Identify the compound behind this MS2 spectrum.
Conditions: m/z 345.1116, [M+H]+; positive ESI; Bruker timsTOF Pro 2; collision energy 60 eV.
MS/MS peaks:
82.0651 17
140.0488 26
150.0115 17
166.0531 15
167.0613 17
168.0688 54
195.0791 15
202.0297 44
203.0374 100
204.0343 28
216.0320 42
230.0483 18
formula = C17H17ClN4O2
smiles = COCC(=O)N1CCN(c2c(C#N)cnc3ccc(Cl)cc23)CC1
